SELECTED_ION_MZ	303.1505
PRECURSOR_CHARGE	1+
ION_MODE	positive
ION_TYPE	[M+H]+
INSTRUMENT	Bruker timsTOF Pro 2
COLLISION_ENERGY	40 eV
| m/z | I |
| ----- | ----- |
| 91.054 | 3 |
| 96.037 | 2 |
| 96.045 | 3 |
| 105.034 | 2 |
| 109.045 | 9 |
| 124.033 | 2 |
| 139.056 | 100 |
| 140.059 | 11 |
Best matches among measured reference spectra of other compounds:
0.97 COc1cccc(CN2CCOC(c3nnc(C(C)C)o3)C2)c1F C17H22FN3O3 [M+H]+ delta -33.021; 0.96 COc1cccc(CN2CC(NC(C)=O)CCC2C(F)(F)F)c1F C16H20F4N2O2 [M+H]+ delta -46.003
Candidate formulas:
C17H19FN2O2 (+0.6 ppm), C14H23ClF4 (+2.6 ppm), C12H19F5N2O (+4.9 ppm), C10H24F2N4S2 (+7.2 ppm); 32 CHNOPSFCl formulas within 10 ppm
Give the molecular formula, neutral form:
C17H19FN2O2
Diagnostic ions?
109.045 = fluorobenzyl; 91.054 = benzyl/tropylium
Write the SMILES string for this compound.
COc1cccc(CN2CCC(Oc3cccnc3)C2)c1F
